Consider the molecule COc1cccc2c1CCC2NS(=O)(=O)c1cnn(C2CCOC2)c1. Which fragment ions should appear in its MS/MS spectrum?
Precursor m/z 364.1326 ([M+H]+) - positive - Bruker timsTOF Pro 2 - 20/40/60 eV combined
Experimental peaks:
HIGH (>30%): 147.0814 [C10H11O+], 218.0599, 364.1330 [C17H22N3O4S+]
MID (5-30%): 91.0550 [C7H7+], 130.9918 [C3H3N2O2S+], 148.0182, 201.0331 [C7H9N2O3S+]
LOW (<5%): 71.0501 [C4H7O+], 115.0550 [C9H7+], 117.0704 [C9H9+], 132.0581, 139.0873 [C7H11N2O+], 188.0498
Ion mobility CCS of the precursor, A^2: 179.3
